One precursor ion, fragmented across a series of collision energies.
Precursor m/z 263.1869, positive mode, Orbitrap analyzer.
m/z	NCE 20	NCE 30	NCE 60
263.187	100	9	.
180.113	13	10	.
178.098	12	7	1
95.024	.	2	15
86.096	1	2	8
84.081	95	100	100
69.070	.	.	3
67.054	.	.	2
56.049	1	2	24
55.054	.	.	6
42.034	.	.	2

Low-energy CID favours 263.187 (C14H23N4O+), whereas high-energy CID favours 84.081 (C5H10N+).
Q: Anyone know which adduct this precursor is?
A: [M+H]+
Q: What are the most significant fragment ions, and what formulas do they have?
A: 180.113 C9H14N3O+; 178.098 C9H12N3O+; 95.024 C4H3N2O+; 84.081 C5H10N+; 56.049 C3H6N+
Q: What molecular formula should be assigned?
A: C14H22N4O
Q: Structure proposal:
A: CC1(CNC(=O)c2cnn(C3CCCNC3)c2)CC1
